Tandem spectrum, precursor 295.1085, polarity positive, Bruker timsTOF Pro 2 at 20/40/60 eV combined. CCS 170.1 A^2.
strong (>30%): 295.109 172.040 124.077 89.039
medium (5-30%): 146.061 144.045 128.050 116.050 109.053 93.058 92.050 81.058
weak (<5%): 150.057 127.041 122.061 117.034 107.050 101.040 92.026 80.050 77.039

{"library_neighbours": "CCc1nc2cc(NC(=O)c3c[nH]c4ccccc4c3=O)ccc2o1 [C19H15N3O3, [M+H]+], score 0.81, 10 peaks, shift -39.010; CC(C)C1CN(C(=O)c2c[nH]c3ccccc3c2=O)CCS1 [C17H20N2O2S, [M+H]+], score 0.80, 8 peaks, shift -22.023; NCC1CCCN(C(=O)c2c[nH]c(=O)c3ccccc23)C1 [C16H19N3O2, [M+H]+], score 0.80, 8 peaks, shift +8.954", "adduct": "[M+H]+", "neutral_mass": "294.1004", "formula": "C17H14N2O3", "fragments": "172.040 C10H6NO2+, 124.077 C7H10NO+, 89.039 C7H5+", "smiles": "O=c1[nH]cc(C(=O)Nc2cccc(OC)c2)c2ccccc12"}
